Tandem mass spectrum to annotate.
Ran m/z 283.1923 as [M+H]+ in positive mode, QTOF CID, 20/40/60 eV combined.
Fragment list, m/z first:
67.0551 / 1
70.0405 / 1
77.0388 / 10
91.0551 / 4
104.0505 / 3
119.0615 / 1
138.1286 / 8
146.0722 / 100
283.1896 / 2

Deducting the [M+H]+ adduct from the precursor gives 283.1923 - 1.0073 = 282.1850 Da.
Considering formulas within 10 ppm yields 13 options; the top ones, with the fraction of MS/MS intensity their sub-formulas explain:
C17H22N4 +2.0 ppm, 100%
C7H20F2N10 +3.5 ppm, 80%
C16H27ClN2 -4.4 ppm, 96%
C12H28FN2O2P -7.9 ppm, 79%
C14H26N4S -9.9 ppm, 22%
C17H22N4 explains m/z 70.0405 as C2H4N3+, a fragment for which C16H27ClN2 has no subformula.
Assigned: C17H22N4; ppm error +2.0; rings + double bonds 9.
Diagnostic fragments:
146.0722 C8H8N3+, loss of C9H15N
138.1286 C9H16N+, loss of C8H7N3
91.0551 C7H7+, loss of C10H16N4
77.0388 C6H5+, loss of C11H18N4; phenyl
Rough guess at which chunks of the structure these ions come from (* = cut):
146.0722 *c1nncn1-c1ccccc1
138.1286 *CNCC1CCC2CC2C1
77.0388 *c1ccccc1
Compound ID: ({bicyclo[4.1.0]heptan-3-yl}methyl)[(4-phenyl-4H-1,2,4-triazol-3-yl)methyl]amine; molecular formula C17H22N4; SMILES c1ccc(-n2cnnc2CNCC2CCC3CC3C2)cc1
